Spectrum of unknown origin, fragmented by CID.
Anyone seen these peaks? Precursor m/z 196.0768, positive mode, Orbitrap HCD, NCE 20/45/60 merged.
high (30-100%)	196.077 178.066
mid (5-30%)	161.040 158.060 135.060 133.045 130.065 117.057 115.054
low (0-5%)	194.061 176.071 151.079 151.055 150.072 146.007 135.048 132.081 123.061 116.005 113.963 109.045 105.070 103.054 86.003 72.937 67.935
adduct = [M+H]+
formula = C10H10FNO2
smiles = O=C(O)c1ccc(F)c2c1CNCC2
